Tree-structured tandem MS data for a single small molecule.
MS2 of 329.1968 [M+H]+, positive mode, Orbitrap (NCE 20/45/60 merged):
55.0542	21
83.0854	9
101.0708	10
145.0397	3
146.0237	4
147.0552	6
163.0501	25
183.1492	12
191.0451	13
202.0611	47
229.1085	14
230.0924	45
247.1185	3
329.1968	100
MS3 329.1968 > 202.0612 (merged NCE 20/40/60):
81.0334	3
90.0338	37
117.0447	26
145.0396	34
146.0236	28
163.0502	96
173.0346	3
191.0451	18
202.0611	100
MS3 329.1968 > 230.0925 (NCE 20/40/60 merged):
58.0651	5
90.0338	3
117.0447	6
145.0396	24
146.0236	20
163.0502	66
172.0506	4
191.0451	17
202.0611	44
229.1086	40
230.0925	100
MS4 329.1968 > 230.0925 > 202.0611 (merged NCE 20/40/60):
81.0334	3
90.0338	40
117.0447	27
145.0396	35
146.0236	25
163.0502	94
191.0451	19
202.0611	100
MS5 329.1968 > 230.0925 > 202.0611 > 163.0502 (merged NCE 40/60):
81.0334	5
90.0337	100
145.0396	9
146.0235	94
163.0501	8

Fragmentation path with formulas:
C18H25N4O2+ -(C8H17N)-> C10H8N3O2+
C18H25N4O2+ -(C6H13N)-> C12H12N3O2+ -(C2H4)-> C10H8N3O2+ -(C2HN)-> C8H7N2O2+
Predicted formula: C18H24N4O2. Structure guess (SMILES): O=C(NCCCNC1CCCCC1)c1nc(=O)c2ccccc2[nH]1.
